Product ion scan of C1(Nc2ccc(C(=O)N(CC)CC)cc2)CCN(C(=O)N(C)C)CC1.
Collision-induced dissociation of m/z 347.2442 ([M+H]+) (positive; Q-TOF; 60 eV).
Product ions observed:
mass|Height|annotation
72.045|100.0|C3H6NO+
90.034|10.4|C6H4N+
110.060|8.7|C6H8NO+
118.029|9.1|C7H4NO+
120.045|11.1|C7H6NO+
146.025|65.2|
146.060|78.2|C9H8NO+
148.112|16.0|C10H14N+
158.061|8.3|C10H8NO+
201.066|11.6|
203.118|20.8|C12H15N2O+
217.134|17.0|C13H17N2O+
